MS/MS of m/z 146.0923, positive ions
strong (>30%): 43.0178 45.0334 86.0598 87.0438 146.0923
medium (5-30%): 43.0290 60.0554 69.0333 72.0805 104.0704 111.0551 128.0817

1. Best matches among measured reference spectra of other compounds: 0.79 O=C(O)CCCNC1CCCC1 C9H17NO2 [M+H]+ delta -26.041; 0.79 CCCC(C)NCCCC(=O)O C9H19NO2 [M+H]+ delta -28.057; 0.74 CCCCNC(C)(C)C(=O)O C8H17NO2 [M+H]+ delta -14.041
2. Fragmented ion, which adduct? [M+H]+
3. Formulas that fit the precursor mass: C5H11N3O2 (-0.7 ppm)
4. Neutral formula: C5H11N3O2
5. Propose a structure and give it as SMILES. O=C(O)CCCN=C(N)N
6. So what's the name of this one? 4-Guanidinobutyric acid
7. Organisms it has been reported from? Arctium lappa
8. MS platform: Orbitrap ID-X
9. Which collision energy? stepped or merged NCE 20/30/60
